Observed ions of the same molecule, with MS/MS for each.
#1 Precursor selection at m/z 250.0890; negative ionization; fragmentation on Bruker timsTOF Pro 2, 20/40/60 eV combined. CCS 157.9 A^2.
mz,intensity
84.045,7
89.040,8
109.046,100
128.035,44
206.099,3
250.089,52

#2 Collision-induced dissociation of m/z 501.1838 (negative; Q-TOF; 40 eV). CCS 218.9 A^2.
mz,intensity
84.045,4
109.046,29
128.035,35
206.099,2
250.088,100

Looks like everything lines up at 251.0963 from 250.0890 as [M-H]-, 251.0955 from 501.1838 as [2M-H]- neutral.
1. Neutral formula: C13H14FNO3
2. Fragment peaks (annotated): from the [2M-H]- precursor, 250.088 C13H13FNO3-; 128.035 C5H6NO3-; 109.046 C7H6F-; 84.045 C4H6NO-
3. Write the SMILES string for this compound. O=C(O)C1CC1C(=O)NCCc1cccc(F)c1
